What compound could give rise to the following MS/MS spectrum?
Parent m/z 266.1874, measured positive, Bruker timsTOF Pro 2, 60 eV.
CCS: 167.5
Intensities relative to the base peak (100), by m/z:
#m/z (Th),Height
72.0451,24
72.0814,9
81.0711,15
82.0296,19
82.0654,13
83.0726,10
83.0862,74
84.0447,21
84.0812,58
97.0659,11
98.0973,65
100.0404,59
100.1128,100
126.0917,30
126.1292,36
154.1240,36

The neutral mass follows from [M+H]+ as 266.1874 - 1.0073 = 265.1801 Da.
10 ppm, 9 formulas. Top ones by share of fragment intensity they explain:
C14H23N3O2 +4.1 ppm, 98%
C9H21F2N7 -9.5 ppm, 69%
C7H20FN9O +10.0 ppm, 72%
The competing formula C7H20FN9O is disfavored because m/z 154.1240, explained by C14H23N3O2 as C9H16NO+, is not a subformula ion of it.
The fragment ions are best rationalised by C14H23N3O2 (delta +4.1 ppm, RDBE 5).
The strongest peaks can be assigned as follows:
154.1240 C9H16NO+, loss of C5H8N2O
100.1128 C6H14N+, loss of C8H10N2O2
98.0973 C6H12N+, loss of C8H12N2O2
84.0812 C5H10N+, loss of C9H14N2O2
83.0862 C6H11+, loss of C8H13N3O2
Fragmentation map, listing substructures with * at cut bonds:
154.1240 *CCC(=O)N1CCC(C)(C)C1
100.1128 *N1CCC(C)(C)C1
98.0973 *N1CCC(C)(C)C1
83.0862 *CCC(C)(C)C*
Formula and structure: C14H23N3O2; CC(C)c1noc(CCC(=O)N2CCC(C)(C)C2)n1
